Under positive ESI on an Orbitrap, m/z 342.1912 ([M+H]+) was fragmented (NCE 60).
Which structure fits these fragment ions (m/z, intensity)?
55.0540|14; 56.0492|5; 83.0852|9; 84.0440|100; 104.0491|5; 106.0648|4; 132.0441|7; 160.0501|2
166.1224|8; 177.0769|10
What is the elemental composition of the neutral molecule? C18H23N5O2. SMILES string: Cn1nnc2cc(C(=O)NC3CC(=O)N(C4CCCCC4)C3)ccc21.
